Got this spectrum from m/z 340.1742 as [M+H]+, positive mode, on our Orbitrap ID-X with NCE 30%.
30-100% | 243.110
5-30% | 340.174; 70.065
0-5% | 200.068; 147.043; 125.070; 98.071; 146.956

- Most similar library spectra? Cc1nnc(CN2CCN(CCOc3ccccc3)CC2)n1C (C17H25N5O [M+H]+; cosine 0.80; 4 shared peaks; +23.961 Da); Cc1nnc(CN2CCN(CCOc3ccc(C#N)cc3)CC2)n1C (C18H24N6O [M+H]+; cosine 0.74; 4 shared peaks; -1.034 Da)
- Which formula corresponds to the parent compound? C16H20F3N5
- Compute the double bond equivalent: 8
- Molecular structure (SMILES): Cc1nnc(CN2CCN(c3cccc(C(F)(F)F)c3)CC2)n1C
